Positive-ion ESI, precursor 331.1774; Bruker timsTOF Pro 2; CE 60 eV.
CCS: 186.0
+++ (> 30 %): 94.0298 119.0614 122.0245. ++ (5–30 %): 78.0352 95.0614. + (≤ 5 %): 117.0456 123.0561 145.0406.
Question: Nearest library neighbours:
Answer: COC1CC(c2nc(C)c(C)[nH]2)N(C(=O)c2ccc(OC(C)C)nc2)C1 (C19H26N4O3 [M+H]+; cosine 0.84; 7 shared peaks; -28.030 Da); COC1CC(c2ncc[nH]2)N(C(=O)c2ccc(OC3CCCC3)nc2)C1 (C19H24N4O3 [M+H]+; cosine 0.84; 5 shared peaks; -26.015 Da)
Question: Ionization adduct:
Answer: [M+H]+
Question: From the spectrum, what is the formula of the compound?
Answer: C17H22N4O3
Question: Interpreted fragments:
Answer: 122.0245 C6H4NO2+; 119.0614 C7H7N2+; 94.0298 C5H4NO+
Question: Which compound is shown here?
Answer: 4-[(4R)-2-(1H-imidazol-2-yl)-4-methoxypyrrolidine-1-carbonyl]-2-(propan-2-yloxy)pyridine
Question: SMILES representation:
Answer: N1(C(=O)c2ccnc(OC(C)C)c2)CC(OC)CC1c1ncc[nH]1
